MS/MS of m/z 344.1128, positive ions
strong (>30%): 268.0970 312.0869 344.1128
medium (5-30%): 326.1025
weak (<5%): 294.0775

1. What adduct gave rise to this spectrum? [M+H]+
2. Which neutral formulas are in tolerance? C18H17NO6 (-0.2 ppm), C9H19FN5O6P (-0.5 ppm), C13H17F4NO5 (+3.6 ppm), C8H19Cl2N9O2 (+4.8 ppm); 37 CHNOPSFCl formulas within 5 ppm
3. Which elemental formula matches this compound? C18H17NO6
4. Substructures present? carboxylic acid, ester, methoxy, benzene ring
5. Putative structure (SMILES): COC(=O)c1cc(-c2cc3c(cc2C(=O)O)OCO3)n2c1CCCC2
6. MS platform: Orbitrap ID-X
7. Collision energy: 15% (normalized)
